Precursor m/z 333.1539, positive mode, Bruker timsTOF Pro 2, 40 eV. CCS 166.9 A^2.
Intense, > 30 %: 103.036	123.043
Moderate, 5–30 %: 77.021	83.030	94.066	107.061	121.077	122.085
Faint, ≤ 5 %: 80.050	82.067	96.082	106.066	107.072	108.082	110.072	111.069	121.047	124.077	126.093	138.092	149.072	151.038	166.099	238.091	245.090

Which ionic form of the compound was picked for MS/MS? [M+H]+
Which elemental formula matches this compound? C14H19F3N4O2
Annotated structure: COC1CN(C(=O)C2(C(F)(F)F)CCC2)CC1c1cn(C)nn1
